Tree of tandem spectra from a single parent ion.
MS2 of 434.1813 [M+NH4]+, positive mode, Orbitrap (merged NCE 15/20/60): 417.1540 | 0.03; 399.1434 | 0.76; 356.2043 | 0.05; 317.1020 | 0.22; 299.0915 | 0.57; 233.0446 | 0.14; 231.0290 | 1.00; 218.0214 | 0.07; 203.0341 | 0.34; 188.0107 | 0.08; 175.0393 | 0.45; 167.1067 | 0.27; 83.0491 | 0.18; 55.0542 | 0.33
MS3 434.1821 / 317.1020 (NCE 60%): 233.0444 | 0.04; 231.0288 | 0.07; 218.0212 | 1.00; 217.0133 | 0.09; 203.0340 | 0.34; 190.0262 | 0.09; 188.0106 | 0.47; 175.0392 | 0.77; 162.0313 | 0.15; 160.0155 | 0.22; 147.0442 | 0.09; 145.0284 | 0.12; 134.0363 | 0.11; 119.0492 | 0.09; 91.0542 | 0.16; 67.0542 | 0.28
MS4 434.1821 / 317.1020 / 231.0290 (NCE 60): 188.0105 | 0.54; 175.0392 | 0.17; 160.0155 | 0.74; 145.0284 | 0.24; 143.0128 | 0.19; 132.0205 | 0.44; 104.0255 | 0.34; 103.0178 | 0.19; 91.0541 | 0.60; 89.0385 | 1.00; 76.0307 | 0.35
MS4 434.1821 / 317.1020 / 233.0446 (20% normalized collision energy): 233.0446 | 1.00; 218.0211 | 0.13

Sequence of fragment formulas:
C22H28NO8+, minus C5H11NO2 gives C17H17O6+, minus C5H10O gives C12H7O5+
C22H28NO8+, minus C5H11NO2 gives C17H17O6+, minus C5H8O gives C12H9O5+
- Composition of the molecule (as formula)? C22H24O8
- Compound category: Furanocoumarins
- Structure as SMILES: CC=C(C)C(=O)OC(COc1c2occc2c(OC)c2ccc(=O)oc12)C(C)(C)O
